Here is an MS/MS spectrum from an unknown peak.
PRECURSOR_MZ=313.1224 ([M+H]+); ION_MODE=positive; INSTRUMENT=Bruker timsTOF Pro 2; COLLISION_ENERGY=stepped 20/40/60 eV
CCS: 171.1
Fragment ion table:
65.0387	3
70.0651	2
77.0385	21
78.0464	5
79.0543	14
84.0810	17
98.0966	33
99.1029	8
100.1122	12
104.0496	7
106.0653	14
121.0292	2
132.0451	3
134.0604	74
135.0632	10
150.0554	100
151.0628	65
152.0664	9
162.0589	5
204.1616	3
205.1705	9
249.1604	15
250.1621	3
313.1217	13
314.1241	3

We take [M+H]+, so the intact neutral weighs 313.1224 - 1.0073 = 312.1151 Da.
Exam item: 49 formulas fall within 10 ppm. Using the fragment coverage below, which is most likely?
C13H18FN4O2P -0.1 ppm, 86%
C14H18ClFN4O -0.6 ppm, 86%
C12H14F2N6O2 +1.6 ppm, 88%
C14H20N2O4S +2.4 ppm, 95%
C7H15ClF2N10 +4.3 ppm, 84%
On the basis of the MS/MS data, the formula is C14H20N2O4S (+2.4 ppm; 6 rings and double bonds).
Fragment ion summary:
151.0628 C8H9NO2+, loss of C6H12NO2S
150.0554 C8H8NO2+, loss of C6H13NO2S
134.0604 C8H8NO+, loss of C6H13NO3S
98.0966 C6H12N+, loss of C8H9NO4S
77.0385 C6H5+, loss of C8H16N2O4S; phenyl
For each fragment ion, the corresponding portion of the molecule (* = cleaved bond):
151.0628 *N(C)c1ccc(C(=O)O)cc1
150.0554 *N(C)c1ccc(C(=O)O)cc1
134.0604 *C(=O)c1ccc(N(*)C)cc1
98.0966 *N1CCCC(C)C1
Output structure CC1CCCN(S(=O)(=O)N(C)c2ccc(C(=O)O)cc2)C1, formula C14H20N2O4S.
